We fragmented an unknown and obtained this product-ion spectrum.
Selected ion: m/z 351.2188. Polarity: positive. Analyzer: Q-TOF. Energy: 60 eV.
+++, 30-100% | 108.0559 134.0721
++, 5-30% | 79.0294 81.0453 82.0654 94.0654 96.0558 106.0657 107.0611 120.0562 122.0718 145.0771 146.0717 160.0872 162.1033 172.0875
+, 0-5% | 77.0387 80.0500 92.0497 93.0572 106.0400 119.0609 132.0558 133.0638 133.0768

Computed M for [M+H]+: 351.2188 - 1.0073 = 350.2115
Mass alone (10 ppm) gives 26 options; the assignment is C21H26N4O, error +2.5 ppm, RDBE 11.
Given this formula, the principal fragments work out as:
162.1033 C9H12N3+, loss of C12H15NO
134.0721 C7H8N3+, loss of C14H19NO
108.0559 C5H6N3+, loss of C16H21NO
81.0453 C4H5N2+, loss of C17H22N2O
79.0294 C4H3N2+, loss of C17H24N2O
Matched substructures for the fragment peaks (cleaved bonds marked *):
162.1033 *C1CCN(c2cnccn2)CC1
81.0453 *c1cnccn1
79.0294 *c1cnccn1
The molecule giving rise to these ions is c1cccc(N(CC2CCC2)C(=O)C2CCN(c3cnccn3)CC2)c1 (C21H26N4O).
